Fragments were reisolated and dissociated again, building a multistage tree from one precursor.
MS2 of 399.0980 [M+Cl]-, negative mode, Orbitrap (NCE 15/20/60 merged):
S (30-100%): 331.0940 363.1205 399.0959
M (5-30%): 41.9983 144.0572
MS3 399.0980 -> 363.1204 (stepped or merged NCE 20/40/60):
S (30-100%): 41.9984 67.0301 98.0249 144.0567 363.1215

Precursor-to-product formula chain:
C18H16ClN6O3- -(ClH)-> C18H15N6O3-
Which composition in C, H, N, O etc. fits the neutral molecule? C18H16N6O3. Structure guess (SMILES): c1cnc(-n2ccnc2)cc1CNC(=O)CCc1nc(-c2ccco2)no1.
